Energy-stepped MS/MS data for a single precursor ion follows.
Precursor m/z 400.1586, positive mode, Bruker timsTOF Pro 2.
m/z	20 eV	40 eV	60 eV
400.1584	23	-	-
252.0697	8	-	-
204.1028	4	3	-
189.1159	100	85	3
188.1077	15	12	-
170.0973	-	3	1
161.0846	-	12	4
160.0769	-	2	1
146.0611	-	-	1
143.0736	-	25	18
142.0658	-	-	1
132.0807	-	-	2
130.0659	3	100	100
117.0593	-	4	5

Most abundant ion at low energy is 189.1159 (C12H15NO+); at high energy it is 130.0659 (C9H8N+).
Q: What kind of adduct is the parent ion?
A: [M+H]+
Q: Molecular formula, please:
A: C22H25NO4S
Q: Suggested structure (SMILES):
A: c1cccc2c1N(S(=O)(=O)c1cccc3c1OC(C)(C)C3)CC21CCOCC1
Q: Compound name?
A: 1-[(2,2-dimethyl-2,3-dihydro-1-benzofuran-7-yl)sulfonyl]-1,2-dihydrospiro[indole-3,4'-oxane]
